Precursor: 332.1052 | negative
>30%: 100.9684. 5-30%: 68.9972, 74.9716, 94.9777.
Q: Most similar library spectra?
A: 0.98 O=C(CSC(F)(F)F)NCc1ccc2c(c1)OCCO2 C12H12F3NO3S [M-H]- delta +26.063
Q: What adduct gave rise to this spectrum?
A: [M-H]-
Q: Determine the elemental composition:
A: C14H18F3N3OS
Q: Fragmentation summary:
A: 100.9684 CF3S-; 94.9777 C2HF2S-; 74.9716 C2FS-; 68.9972 CF3-
Q: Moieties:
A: amide; thioether; pyridine; piperidine; trifluoromethyl
Q: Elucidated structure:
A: Cc1cccc(N2CCC(NC(=O)CSC(F)(F)F)CC2)n1
Q: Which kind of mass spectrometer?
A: Bruker timsTOF Pro 2
Q: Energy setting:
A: 60 eV
Q: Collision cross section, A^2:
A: 179.9
